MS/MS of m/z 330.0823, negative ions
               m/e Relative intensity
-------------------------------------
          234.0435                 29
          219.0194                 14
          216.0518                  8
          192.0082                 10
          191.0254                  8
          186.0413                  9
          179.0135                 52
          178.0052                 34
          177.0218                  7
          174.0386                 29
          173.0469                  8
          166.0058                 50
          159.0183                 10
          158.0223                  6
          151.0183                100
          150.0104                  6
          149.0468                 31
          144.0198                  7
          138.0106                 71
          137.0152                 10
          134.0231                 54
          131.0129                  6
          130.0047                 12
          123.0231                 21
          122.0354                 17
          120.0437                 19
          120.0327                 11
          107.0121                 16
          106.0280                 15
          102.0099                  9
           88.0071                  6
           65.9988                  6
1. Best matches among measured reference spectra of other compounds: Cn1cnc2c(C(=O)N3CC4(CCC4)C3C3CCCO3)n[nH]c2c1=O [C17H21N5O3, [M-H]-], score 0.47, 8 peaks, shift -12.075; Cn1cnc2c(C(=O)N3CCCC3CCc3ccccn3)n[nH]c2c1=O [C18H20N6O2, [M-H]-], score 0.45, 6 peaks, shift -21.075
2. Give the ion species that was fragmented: [M-H]-
3. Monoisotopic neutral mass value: 331.0892
4. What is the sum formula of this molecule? C12H12F3N5O3
5. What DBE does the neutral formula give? 8
6. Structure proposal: Cn1cnc2c(C(=O)N3CCOCC3C(F)(F)F)n[nH]c2c1=O
7. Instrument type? Bruker timsTOF Pro 2
8. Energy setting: 60 eV
9. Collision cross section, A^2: 170.8
